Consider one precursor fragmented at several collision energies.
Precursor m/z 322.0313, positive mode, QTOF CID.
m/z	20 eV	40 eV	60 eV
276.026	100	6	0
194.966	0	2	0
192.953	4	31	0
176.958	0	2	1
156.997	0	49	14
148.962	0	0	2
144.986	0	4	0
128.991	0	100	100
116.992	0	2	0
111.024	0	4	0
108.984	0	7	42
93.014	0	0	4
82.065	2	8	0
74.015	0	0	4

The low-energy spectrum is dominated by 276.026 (C11H12ClFNO2S+), the high-energy spectrum by 128.991 (C6H3ClF+).
Which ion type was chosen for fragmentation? [M+H]+. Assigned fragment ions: 276.026 C11H12ClFNO2S+; 192.953 C6H3ClFO2S+; 128.991 C6H3ClF+; 108.984 C6H2Cl+. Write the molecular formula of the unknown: C12H13ClFNO4S. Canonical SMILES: CC1(C(=O)O)CCN(S(=O)(=O)c2cc(F)ccc2Cl)C1.
